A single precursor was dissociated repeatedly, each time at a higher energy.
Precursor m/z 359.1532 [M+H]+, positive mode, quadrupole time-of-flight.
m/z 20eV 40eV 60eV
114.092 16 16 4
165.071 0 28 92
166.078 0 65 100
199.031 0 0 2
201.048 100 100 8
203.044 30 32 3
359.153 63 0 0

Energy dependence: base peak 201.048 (C13H10Cl+) at low CE -> 166.078 (C13H10+) at high CE.
FRAGMENTS	201.048 C13H10Cl+; 166.078 C13H10+; 165.071 C13H9+; 114.092 C6H12NO+
FORMULA	C20H23ClN2O2
SMILES	O=C(CN1CCC(O)CC1)NC(c1ccccc1)c1ccc(Cl)cc1
NAME	N-[(4-chlorophenyl)(phenyl)methyl]-2-(4-hydroxypiperidin-1-yl)acetamide
